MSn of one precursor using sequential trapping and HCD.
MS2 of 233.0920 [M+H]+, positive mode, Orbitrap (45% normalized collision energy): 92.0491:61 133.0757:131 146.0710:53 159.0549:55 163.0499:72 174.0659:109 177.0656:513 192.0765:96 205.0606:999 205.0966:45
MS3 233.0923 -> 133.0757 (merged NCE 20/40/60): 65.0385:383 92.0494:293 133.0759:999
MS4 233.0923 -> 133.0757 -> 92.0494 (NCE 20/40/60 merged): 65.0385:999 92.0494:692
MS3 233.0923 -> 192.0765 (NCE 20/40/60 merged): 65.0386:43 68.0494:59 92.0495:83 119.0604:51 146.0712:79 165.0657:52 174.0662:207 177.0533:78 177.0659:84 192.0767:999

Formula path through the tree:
C12H13N2O3+ -(C4H4O3)-> C8H9N2+ -(C2H3N)-> C6H6N+
Write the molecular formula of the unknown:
C12H12N2O3
Putative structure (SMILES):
CCn1c(=O)c(C)nc2cc(C(=O)O)ccc21
